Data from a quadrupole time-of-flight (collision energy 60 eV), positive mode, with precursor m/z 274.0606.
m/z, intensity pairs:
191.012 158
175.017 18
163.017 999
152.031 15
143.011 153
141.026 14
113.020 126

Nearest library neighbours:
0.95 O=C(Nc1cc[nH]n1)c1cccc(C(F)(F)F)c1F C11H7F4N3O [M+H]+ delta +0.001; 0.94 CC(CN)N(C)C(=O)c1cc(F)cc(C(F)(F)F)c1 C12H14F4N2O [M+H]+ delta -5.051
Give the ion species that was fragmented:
[M+H]+
Possible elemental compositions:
C11H7F4N3O (+2.9 ppm), C10H13Cl2N5 (-5.4 ppm), C14H12NO3P (-7.9 ppm); 36 CHNOPSFCl formulas within 10 ppm
Determine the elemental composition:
C11H7F4N3O
Candidate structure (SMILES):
[nH]1cc(NC(=O)c2cccc(C(F)(F)F)c2F)cn1
